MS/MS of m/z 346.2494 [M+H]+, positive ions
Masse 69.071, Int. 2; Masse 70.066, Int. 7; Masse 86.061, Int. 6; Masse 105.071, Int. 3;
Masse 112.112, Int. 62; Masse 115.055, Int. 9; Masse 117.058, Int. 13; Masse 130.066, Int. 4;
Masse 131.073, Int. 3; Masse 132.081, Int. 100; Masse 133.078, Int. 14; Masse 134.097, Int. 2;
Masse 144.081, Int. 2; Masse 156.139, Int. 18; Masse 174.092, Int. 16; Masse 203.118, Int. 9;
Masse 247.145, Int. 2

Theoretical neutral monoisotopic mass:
345.2416
Candidate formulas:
C20H31N3O2 (+1.4 ppm), C18H36NO3P (-3.4 ppm), C15H31F4N3O (+5.2 ppm), C13H28FN9O (+5.9 ppm); 14 CHNOPSFCl formulas within 10 ppm
Suggest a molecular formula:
C20H31N3O2
Determine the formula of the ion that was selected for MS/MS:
C20H32N3O2+
Identify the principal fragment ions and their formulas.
174.092 C11H12NO+; 156.139 C9H18NO+; 133.078 C8H9N2+; 132.081 C9H10N+; 112.112 C7H14N+
Lost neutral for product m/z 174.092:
C9H20N2O
Connectivity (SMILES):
C1Cc2c(cccc2NC(C)=O)CN1CC(O)CN1CCC(C)CC1
Which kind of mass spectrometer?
Bruker timsTOF Pro 2
Which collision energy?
60 eV
Collision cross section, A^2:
179.0
